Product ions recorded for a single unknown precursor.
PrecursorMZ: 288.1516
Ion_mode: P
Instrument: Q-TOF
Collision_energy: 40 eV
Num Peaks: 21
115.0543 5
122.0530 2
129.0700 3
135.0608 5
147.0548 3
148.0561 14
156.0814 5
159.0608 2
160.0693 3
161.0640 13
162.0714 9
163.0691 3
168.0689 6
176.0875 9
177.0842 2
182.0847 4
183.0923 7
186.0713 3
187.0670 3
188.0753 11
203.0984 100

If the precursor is [M+H]+, then M = 288.1516 - 1.0073 = 287.1443 Da.
Mass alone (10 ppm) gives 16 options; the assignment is C16H18FN3O, error +3.2 ppm, RDBE 9.
My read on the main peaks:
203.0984 C12H12FN2+, loss of C4H7NO
188.0753 C11H9FN2+, loss of C5H10NO
176.0875 C11H11FN+, loss of C5H8N2O
162.0714 C10H9FN+, loss of C6H10N2O
161.0640 C10H8FN+, loss of C6H11N2O
148.0561 C9H7FN+, loss of C7H12N2O
Final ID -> C1CC1C(=O)NC(C)c1ccc(-n2cc(C)cn2)c(F)c1 | C16H18FN3O
Isomeric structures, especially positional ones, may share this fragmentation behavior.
